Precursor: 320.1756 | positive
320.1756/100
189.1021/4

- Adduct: [M+H]+
- Which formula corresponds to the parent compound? C20H21N3O
- Assign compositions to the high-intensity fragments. 189.1021 C11H13N2O+
- In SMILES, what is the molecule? Cc1[nH]c2ccccc2c1Cc1nc2ccccc2n1CC(C)O
- Which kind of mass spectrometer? Orbitrap ID-X
- Which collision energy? 20% (normalized)
